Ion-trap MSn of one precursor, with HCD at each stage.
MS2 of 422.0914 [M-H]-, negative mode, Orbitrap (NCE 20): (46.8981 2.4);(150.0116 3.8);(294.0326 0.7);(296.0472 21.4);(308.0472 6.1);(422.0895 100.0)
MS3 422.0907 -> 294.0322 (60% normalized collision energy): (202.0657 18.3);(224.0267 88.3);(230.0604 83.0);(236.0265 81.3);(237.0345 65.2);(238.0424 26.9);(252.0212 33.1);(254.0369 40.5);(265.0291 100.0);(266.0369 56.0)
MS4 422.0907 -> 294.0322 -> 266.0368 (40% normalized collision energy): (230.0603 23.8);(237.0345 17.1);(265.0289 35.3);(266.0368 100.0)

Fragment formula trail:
C22H17ClN3O4- -(C5H8N2O2)-> C17H9ClNO2- -(CO)-> C16H9ClNO-
- Which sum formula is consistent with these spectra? C22H18ClN3O4
- Predicted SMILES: CN1CC(=O)N2C(Cc3cc4c(cc3C2c2c[nH]c3ccc(Cl)cc23)OCO4)C1=O
